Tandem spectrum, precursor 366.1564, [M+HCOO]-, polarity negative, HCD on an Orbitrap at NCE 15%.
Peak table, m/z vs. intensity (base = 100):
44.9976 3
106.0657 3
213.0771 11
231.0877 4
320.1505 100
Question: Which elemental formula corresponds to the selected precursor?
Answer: C19H20N5O3-
Question: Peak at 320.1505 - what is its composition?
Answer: C18H18N5O-
Question: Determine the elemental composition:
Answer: C18H19N5O
Question: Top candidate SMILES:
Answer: Cc1ccccc1NC(=O)NCc1cc(-c2ccncc2)nn1C
